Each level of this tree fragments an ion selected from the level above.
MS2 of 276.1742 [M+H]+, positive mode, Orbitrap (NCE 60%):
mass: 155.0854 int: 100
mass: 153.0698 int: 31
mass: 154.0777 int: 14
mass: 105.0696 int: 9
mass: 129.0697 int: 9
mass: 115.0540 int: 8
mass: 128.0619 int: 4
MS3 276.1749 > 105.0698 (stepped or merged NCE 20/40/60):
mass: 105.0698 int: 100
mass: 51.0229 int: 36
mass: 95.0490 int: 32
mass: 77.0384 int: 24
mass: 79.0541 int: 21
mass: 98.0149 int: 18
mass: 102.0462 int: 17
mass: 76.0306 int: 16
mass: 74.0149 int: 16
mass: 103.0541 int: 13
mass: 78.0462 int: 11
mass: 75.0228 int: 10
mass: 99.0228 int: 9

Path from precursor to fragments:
C20H22N+ -(C12H13N)-> C8H9+
- What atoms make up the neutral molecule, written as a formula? C20H21N
- Compound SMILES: c1ccc(C(C)NC(C)c2ccccc2)c2ccccc12
